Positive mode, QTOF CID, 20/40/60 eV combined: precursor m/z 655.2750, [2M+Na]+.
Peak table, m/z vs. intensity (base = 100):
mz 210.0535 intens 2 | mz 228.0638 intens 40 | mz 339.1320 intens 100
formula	C17H20N2O4
fragments	339.1320 C17H20N2NaO4+; 228.0638 C11H11NNaO3+
smiles	CC(=O)N1c2ccccc2CC1C(=O)N(CC(=O)O)CC1CC1
name	2-{1-[(2S)-1-acetyl-2,3-dihydro-1H-indol-2-yl]-N-(cyclopropylmethyl)formamido}acetic acid
